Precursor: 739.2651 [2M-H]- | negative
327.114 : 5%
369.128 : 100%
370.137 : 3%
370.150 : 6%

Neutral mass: 370.1351
Molecular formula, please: C20H22N2O3S
Assign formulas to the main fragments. 369.128 C20H21N2O3S-
Instrument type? Bruker timsTOF Pro 2
Energy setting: 20 eV
